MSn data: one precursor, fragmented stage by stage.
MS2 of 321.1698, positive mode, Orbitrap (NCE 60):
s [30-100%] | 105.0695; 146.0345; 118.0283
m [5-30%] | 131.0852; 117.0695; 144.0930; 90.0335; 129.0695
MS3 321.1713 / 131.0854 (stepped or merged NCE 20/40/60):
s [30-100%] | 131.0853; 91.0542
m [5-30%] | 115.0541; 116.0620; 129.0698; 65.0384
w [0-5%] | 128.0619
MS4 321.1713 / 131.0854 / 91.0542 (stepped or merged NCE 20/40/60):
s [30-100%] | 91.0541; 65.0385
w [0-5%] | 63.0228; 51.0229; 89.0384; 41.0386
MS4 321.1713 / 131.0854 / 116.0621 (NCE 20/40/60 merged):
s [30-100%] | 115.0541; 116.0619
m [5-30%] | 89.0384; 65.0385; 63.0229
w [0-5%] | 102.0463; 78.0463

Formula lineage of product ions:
C19H21N4O+, minus C9H10N4O gives C10H11+, minus C3H4 gives C7H7+
C19H21N4O+, minus C9H10N4O gives C10H11+, minus CH3 gives C9H8+
Adduct: [M+H]+
Formula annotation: C19H20N4O
Identify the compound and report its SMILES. Cc1ccccc1C1CCN(C(=O)c2ccc3n[nH]nc3c2)CC1
